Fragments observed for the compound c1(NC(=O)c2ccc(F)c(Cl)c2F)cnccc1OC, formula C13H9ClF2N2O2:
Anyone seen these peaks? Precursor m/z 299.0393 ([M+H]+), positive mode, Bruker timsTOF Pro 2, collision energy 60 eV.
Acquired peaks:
       m/z      Abund      label
================================
    80.050      0.053
    96.985      0.441
   108.045      0.044
   112.013      0.247    C6H2F2+
   146.981      1.000  C6H2ClF2+
   174.981      0.746
